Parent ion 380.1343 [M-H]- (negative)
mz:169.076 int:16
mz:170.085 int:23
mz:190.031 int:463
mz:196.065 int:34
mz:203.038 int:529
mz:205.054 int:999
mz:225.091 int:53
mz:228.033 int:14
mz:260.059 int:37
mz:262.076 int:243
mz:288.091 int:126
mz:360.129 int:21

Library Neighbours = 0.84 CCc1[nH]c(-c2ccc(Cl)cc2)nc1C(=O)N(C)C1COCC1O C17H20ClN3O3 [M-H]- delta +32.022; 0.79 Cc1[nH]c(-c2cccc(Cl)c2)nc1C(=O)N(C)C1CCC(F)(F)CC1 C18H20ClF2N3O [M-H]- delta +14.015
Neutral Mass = 381.1419
Formula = C19H22ClF2N3O
Smiles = c1(-c2ccc(Cl)cc2)nc(C(=O)N(C)C2CCC(F)(F)CC2)c(CC)[nH]1
Instrument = Bruker timsTOF Pro 2
Collision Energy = 60 eV
Ccs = 191.6
